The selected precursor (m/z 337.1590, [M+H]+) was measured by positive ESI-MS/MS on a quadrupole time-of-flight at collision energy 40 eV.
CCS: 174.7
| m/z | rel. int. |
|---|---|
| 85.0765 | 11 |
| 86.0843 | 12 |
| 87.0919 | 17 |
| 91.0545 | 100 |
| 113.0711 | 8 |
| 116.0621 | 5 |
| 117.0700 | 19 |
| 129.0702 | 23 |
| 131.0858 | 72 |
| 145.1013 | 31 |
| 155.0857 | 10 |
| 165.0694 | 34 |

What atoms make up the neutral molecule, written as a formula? C17H24N2O3S. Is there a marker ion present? 91.0545 = benzyl/tropylium. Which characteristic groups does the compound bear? amide, sulfonamide, benzene ring, piperazine. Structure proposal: CS(=O)(=O)N1CCN(C(=O)CC2CC2Cc2ccccc2)CC1.
